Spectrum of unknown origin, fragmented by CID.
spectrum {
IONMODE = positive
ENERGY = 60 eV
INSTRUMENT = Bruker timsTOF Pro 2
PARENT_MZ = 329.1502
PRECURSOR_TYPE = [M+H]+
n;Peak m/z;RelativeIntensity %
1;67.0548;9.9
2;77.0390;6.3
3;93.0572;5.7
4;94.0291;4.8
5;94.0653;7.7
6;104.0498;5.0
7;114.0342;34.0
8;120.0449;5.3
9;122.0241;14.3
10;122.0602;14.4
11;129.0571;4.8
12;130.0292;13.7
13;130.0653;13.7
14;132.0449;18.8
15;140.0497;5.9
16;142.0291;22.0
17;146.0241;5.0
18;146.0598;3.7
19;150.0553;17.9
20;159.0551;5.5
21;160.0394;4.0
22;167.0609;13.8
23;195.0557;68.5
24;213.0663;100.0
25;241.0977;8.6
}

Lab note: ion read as [M+H]+, so M = 329.1502 - 1.0073 = 328.1429 Da.
My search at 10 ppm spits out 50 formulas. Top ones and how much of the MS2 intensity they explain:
C18H20N2O4 +1.9 ppm, 97%
C16H17FN6O -5.7 ppm, 64%
C11H17FN8O3 +6.6 ppm, 90%
Fragments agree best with C18H20N2O4, which has 10 rings plus double bonds and a +1.9 ppm error.
The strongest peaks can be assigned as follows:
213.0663 C12H9N2O2+, loss of C6H12O2
195.0557 C12H7N2O+, loss of C6H14O3
167.0609 C11H7N2+, loss of C7H14O4
150.0553 C8H8NO2+, loss of C10H13NO2
142.0291 C9H4NO+, loss of C9H17NO3
132.0449 C8H6NO+, loss of C10H15NO3
122.0602 C7H8NO+, loss of C11H13NO3
122.0241 C6H4NO2+, loss of C12H17NO2
114.0342 C8H4N+, loss of C10H17NO4
Fragment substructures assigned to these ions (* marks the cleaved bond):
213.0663 *c1nc(C(=O)N(CC)c2ccccc2*)co1
150.0553 *C(=O)c1coc(C2CCC2)n1
122.0602 *c1coc(C2CCC2)n1
It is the C18H20N2O4 compound drawn as CCN(C(=O)c1coc(C2CCC2)n1)c1ccccc1C(=O)OC.
